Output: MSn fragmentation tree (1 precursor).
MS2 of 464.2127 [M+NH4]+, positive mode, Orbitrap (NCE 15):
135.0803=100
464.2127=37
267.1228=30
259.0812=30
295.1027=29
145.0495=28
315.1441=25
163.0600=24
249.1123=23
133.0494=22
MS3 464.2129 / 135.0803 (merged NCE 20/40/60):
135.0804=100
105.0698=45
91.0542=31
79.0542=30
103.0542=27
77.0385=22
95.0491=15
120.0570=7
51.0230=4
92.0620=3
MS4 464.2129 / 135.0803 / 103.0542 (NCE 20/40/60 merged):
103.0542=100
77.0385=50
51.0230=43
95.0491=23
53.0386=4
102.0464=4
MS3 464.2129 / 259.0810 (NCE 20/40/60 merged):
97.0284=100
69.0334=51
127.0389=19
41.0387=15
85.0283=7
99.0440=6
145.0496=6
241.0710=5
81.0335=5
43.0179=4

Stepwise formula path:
C20H34NO11+, minus C11H23NO10 gives C9H11O+, minus CH4O gives C8H7+
C20H34NO11+, minus C9H19NO4 gives C11H15O7+
Molecular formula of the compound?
C20H30O11
From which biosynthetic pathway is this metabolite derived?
Shikimates and Phenylpropanoids; Phenylethanoids (C6-C2)
Tentative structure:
OC1C(OCC2OC(OCCc3ccc(OC)cc3)C(O)C(O)C2O)OCC(O)C1O
What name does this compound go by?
2-(4-methoxyphenyl)ethyl 6-O-a-L-arabinopyranosyl-b-D-glucopyranoside
Predominant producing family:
Crassulaceae
